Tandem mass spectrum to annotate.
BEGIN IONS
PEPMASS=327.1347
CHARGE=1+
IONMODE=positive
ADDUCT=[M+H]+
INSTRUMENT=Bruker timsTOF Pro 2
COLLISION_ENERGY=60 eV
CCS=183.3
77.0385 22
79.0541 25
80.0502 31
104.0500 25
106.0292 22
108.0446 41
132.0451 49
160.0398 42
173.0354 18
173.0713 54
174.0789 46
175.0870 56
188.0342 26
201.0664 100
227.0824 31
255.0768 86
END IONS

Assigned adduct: [M+H]+. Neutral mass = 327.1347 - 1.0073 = 326.1274 Da.
There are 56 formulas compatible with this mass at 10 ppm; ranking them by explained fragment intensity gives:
C18H18N2O4 +2.4 ppm, 100%
C12H19N6O3P +5.5 ppm, 100%
C11H15FN8O3 +7.1 ppm, 100%
C11H18N8O2S +0.2 ppm, 87%
C13H19ClN6O2 +5.0 ppm, 78%
Result: C18H18N2O4 (+2.4 ppm, RDBE 11). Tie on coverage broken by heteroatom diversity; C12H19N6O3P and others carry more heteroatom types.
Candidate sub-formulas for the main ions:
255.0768 C14H11N2O3+, loss of C4H8O
227.0824 C13H11N2O2+, loss of C5H8O2
201.0664 C11H9N2O2+, loss of C7H10O2
175.0870 C10H11N2O+, loss of C8H8O3
174.0789 C10H10N2O+, loss of C8H9O3
173.0713 C10H9N2O+, loss of C8H10O3
132.0451 C8H6NO+, loss of C10H13NO3
108.0446 C6H6NO+, loss of C12H13NO3
80.0502 C5H6N+, loss of C13H13NO4
Explained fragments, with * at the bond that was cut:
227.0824 *CC(*)C(=O)Nc1ccc2oc(C3CC3)nc2c1
201.0664 *C(=O)Nc1ccc2oc(C3CC3)nc2c1
175.0870 *Nc1ccc2oc(C3CC3)nc2c1
174.0789 *Nc1ccc2oc(C3CC3)nc2c1
Answer: 6-[(2-cyclopropyl-1,3-benzoxazol-5-yl)carbamoyl]cyclohex-3-ene-1-carboxylic acid; C18H18N2O4; O=C(O)C1CC=CCC1C(=O)Nc1ccc2oc(C3CC3)nc2c1
